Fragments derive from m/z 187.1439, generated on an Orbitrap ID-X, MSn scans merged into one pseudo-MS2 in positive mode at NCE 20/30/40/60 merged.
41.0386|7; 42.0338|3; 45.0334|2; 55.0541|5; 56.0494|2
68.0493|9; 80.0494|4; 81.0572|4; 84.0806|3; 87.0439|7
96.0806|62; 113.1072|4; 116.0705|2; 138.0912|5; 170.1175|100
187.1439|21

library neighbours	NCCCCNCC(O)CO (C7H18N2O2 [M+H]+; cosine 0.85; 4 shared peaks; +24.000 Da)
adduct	[M+H]+
candidate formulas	C9H18N2O2 (-1.1 ppm)
formula	C9H18N2O2
fragments	170.1175 C9H16NO2+; 96.0806 C6H10N+; 68.0493 C4H6N+
neutral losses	H3N (ammonia) to 170.1175
smiles	COC(=O)CCN1CCCC(N)C1
